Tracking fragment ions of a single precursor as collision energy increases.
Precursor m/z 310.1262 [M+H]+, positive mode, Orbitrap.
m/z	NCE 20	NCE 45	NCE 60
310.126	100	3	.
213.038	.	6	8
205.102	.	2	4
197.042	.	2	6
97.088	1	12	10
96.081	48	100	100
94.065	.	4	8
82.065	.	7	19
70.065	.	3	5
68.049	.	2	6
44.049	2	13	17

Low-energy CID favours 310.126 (C19H20NOS+), whereas high-energy CID favours 96.081 (C6H10N+).
Question: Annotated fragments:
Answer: 97.088 C6H11N+; 96.081 C6H10N+; 82.065 C5H8N+; 44.049 C2H6N+
Question: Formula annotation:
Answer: C19H19NOS
Question: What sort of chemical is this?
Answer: Organoheterocyclic compounds > Cycloheptathiophenes
Question: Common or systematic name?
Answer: ketotifen
Question: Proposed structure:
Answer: CN1CCC(=C2c3ccccc3CC(=O)c3sccc32)CC1
